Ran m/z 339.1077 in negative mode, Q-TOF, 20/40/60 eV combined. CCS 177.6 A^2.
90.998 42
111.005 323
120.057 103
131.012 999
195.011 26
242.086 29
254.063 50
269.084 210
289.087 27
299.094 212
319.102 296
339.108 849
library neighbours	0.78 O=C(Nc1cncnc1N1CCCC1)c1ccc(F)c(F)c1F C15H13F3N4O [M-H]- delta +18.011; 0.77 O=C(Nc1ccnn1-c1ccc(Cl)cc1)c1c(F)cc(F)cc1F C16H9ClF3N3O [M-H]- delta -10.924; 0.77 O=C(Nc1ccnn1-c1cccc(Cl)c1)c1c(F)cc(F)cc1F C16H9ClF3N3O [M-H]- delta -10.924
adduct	[M-H]-
formula	C15H15F3N4O2
fragments	319.102 C15H13F2N4O2-, 131.012 C6H2F3-, 111.005 C6HF2-
smiles	C(=O)(c1ccc(F)c(F)c1F)N(C)CC1OCCC1c1ncn[nH]1
